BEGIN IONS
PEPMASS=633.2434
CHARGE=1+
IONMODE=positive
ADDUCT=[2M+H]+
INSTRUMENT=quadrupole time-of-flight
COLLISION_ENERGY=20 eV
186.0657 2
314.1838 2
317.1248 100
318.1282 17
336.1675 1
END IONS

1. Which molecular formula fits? C15H16N4O4
2. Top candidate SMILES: Cc1cc(-n2cncn2)ccc1C(=O)N1CCOCC1C(=O)O
